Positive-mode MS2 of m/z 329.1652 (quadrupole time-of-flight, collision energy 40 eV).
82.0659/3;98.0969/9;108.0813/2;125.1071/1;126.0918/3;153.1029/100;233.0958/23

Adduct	[M+H]+
Formula	C14H24N4O3S
Precursor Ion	C14H25N4O3S+
Smiles	Cc1cc(C)n(CC2CCCCN2C(=O)CNS(C)(=O)=O)n1
